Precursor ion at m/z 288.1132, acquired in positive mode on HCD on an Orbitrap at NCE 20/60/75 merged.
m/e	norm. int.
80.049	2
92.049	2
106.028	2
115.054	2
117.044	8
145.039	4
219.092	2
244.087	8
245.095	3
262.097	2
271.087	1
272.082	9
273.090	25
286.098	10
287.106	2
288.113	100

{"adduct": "[M+H]+", "formula": "C18H13N3O", "smiles": "O=c1c2cnccc2cc2n1CCc1c-2[nH]c2ccccc12", "name": "Parvine"}
